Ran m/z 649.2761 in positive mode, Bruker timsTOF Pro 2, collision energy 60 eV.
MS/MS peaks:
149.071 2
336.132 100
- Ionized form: [2M+Na]+
- Neutral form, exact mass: 313.1426
- Elemental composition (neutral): C17H19N3O3
- Peak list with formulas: 336.132 C17H19N3NaO3+
- Can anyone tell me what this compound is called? methyl 2-[3-(4,5,6,7-tetrahydro-2H-indazole-3-amido)phenyl]acetate
- Deduced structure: N(C(=O)c1[nH]nc2c1CCCC2)c1cccc(CC(=O)OC)c1
